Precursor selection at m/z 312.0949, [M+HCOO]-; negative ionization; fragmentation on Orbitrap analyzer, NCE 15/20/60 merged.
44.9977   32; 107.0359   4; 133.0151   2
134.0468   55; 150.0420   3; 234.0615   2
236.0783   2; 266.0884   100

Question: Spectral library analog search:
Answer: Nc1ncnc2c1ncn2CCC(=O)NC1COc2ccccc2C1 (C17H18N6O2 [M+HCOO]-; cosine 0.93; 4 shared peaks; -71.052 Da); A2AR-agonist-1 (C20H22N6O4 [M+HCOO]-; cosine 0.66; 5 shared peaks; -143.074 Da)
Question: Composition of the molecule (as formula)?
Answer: C10H13N5O4
Question: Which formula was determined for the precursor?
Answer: C11H14N5O6-
Question: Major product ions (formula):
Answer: 266.0884 C10H12N5O4-, 134.0468 C5H4N5-
